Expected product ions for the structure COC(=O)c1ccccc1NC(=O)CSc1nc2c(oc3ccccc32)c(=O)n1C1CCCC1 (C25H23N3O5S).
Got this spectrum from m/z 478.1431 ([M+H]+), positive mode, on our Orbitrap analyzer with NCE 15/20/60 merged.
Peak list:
120.0443   8;
152.0704   10;
172.0394   23;
190.0500   62;
201.9959   4;
231.0225   22;
259.0170   100;
327.0794   39
